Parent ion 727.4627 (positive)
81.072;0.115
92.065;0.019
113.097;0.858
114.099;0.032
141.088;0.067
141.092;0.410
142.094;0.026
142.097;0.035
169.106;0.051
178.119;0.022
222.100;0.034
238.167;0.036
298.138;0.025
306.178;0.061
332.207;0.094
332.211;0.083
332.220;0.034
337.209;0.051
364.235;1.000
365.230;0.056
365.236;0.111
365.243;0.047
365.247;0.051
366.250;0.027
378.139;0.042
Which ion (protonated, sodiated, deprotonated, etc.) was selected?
[2M+H]+
Neutral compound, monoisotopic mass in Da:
363.2270
Best-fit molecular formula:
C18H29N5O3
Parent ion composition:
C36H59N10O6+
For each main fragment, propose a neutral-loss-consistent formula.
364.235 C18H30N5O3+; 222.100 C9H12N5O2+; 141.092 C8H13O2+; 113.097 C7H13O+
Compound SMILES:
COCCC1(C(=O)N2CCC(N(C)Cc3cc(=O)[nH]c(N)n3)C2)CCC1
MS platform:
Bruker timsTOF Pro 2
Energy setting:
60 eV
Collision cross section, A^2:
266.8
